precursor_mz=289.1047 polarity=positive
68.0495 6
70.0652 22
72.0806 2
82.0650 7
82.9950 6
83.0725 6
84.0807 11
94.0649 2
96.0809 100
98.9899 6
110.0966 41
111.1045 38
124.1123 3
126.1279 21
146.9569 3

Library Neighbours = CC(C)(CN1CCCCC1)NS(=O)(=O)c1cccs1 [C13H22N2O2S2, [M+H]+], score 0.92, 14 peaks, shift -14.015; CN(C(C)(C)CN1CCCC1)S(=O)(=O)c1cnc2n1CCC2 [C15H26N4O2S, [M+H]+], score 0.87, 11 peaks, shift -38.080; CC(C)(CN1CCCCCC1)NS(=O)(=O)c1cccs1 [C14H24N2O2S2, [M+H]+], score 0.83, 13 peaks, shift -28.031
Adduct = [M+H]+
Neutral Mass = 288.0966
Formula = C12H20N2O2S2
Precursor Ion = C12H21N2O2S2+
Diagnostic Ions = 70.0652 = pyrrolinium (proline/pyrrolidine immonium)
Smiles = CC(C)(CN1CCCC1)NS(=O)(=O)c1cccs1
Name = N-[2-methyl-1-(pyrrolidin-1-yl)propan-2-yl]thiophene-2-sulfonamide
Instrument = Bruker timsTOF Pro 2
Collision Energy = 60 eV
Ccs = 158.9
